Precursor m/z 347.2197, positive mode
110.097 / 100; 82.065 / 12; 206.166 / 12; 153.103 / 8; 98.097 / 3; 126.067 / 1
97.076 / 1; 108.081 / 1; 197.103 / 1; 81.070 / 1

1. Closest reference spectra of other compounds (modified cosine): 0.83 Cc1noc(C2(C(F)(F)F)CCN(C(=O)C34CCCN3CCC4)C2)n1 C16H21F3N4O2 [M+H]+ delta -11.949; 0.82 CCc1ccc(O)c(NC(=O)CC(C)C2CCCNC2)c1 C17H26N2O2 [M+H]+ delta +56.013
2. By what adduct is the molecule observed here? [M+H]+
3. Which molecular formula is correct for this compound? C17H26N6O2
4. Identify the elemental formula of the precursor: C17H27N6O2+
5. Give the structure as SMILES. CNC(=O)Cc1noc(CN2CCCCC2Cn2nc(C)cc2C)n1
6. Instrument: Bruker timsTOF Pro 2
7. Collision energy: 40 eV
8. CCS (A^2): 176.5
